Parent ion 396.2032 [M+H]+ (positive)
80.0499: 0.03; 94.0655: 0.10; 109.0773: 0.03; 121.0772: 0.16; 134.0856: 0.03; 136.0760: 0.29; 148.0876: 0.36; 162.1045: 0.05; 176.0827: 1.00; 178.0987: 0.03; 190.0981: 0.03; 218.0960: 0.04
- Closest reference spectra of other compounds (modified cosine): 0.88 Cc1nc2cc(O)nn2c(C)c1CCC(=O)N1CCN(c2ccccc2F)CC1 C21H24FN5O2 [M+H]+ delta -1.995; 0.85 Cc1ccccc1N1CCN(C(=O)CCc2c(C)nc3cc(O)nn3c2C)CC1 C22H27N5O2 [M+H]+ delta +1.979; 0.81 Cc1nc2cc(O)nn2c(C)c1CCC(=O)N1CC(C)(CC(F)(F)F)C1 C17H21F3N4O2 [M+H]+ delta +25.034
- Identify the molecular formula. C21H25N5O3
- Notes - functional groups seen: amide, phenol, aniline nitrogen, benzene ring, piperazine, pyrazole, pyrimidine
- Proposed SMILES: Cc1nc2cc(O)nn2c(C)c1CCC(=O)N1CCN(c2ccccc2O)CC1
- Instrument: Bruker timsTOF Pro 2
- Energy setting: 60 eV
- CCS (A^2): 194.9
